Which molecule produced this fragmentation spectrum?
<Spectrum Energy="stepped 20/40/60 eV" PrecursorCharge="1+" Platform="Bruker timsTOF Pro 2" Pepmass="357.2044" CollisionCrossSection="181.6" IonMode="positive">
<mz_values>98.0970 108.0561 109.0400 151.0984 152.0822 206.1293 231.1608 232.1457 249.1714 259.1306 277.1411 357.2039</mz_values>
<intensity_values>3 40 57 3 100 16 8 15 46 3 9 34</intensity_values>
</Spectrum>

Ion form [M+H]+; neutral M computed as 357.2044 - 1.0073 = 356.1971.
Exam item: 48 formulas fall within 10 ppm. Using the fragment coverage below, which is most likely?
C16H29N4O3P -1.7 ppm, 100%
C18H24N6O2 +2.9 ppm, 100%
C13H25ClN10 +5.3 ppm, 100%
C17H28N2O6 +6.7 ppm, 100%
C13H22F2N10 -7.2 ppm, 96%
Tie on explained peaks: C18H24N6O2 vs C13H25ClN10. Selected C18H24N6O2 at +2.9 ppm, RDBE 10.
Explaining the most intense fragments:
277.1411 C12H17N6O2+, loss of C6H8
249.1714 C13H21N4O+, loss of C5H4N2O
232.1457 C13H18N3O+, loss of C5H7N3O
231.1608 C13H19N4+, loss of C5H6N2O2
206.1293 C11H16N3O+, loss of C7H9N3O
152.0822 C7H10N3O+, loss of C11H15N3O
109.0400 C5H5N2O+, loss of C13H20N4O
108.0561 C5H6N3+, loss of C13H19N3O2
98.0970 C6H12N+, loss of C12H13N5O2
Bond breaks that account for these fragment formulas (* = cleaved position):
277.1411 *N(CCN(*)C(=O)c1[nH]ncc1C)C(=O)c1[nH]ncc1C
Identity: (4aR,8aR)-1,4-bis(4-methyl-1H-pyrazole-3-carbonyl)-decahydroquinoxaline, C18H24N6O2, structure Cc1cn[nH]c1C(=O)N1CCN(C(=O)c2[nH]ncc2C)C2CCCCC21.
